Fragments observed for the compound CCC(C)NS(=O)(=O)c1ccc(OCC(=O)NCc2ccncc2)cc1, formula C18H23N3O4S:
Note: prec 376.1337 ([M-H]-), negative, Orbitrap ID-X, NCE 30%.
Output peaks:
strong (>30%): 228.070 [C10H14NO3S-] 318.128 [C16H20N3O2S-]
medium (5-30%): 44.998 148.040 [C8H6NO2-] 212.074 [C10H14NO2S-] 227.086 [C10H15N2O2S-] 316.111 [C16H18N3O2S-] 376.136
